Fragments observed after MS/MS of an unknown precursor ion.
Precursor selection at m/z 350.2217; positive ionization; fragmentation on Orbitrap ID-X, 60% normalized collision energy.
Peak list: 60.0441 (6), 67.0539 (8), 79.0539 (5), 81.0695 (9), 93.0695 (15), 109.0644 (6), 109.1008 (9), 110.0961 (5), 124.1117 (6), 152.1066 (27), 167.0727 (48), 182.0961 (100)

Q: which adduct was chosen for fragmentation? [M+H]+. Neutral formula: C22H27N3O. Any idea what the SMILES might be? CC(NC(=O)CC1CC2CCC(C1)N2)c1ccc(-c2ccncc2)cc1.
